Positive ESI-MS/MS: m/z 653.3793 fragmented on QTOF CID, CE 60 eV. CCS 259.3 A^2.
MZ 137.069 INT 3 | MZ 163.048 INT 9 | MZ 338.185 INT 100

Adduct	[2M+Na]+
Neutral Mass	315.1947
Formula	C18H25N3O2
Fragments	338.185 C18H25N3NaO2+; 163.048 C6H8N2NaO2+; 137.069 C5H10N2NaO+
Smiles	O=C(CNC(=O)NCC1(Cc2ccccc2)CCC1)NC1CC1
